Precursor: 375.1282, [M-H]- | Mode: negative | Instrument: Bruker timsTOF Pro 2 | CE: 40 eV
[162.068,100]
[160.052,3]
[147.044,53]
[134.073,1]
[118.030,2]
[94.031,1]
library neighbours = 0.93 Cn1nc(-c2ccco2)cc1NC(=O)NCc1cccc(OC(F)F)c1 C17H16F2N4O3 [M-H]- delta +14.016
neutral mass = 376.1347
formula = C18H18F2N4O3
fragments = 162.068 C8H8N3O-, 160.052 C8H6N3O-, 147.044 C9H7O2-
smiles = Cn1nc(-c2ccco2)cc1NC(=O)NCc1cccc(OCC(F)F)c1
